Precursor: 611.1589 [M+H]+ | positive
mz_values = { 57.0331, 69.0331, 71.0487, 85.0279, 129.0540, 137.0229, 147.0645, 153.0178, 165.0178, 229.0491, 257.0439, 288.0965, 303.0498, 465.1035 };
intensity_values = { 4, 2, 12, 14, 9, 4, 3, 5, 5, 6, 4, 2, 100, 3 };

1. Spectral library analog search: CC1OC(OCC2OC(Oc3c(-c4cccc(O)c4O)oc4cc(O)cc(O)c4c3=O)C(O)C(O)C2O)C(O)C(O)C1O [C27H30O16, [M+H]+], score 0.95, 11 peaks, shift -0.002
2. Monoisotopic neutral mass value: 610.1534
3. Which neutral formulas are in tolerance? C27H30O16 (-2.9 ppm), C20H29ClF6N8OS2 (+2.9 ppm), C25H29ClF5N4O4P (-3.1 ppm); 509 CHNOPSFCl formulas within 5 ppm
4. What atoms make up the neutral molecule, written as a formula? C27H30O16
5. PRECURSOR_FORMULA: C27H31O16+
6. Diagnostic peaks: 153.0178 = flavonoid A-ring RDA ion (1,3A+)
7. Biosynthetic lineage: Shikimates and Phenylpropanoids / Flavonoids / Flavonols
8. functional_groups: phenol, alcohol, glycoside, benzene ring
9. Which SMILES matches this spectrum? CC1OC(OCC2OC(Oc3c(-c4ccc(O)c(O)c4)oc4cc(O)cc(O)c4c3=O)C(O)C(O)C2O)C(O)C(O)C1O
10. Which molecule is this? RUTIN
11. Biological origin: Hypericum perforatum, Styphnolobium japonicum, Vitis vinifera, Ginkgo biloba and others
12. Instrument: Orbitrap ID-X
13. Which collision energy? stepped or merged NCE 15/20/60
